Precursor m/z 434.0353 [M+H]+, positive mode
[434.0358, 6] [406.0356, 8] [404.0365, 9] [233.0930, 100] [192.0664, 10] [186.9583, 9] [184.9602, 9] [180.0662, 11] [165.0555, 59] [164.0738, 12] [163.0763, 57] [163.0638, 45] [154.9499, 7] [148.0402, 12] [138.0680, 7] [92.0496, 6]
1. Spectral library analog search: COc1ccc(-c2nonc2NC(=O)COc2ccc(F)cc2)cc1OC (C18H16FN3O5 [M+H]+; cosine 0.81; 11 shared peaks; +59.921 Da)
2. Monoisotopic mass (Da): 433.0273
3. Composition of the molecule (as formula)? C18H16BrN3O5
4. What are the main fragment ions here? 184.9602 C7H6BrO+; 154.9499 C6H4Br+; 148.0402 C8H6NO2+
5. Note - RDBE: 12
6. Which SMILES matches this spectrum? COc1ccc(-c2nonc2NC(=O)COc2ccc(Br)cc2)cc1OC
7. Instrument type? Bruker timsTOF Pro 2
8. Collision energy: 20/40/60 eV combined
9. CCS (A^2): 191.0
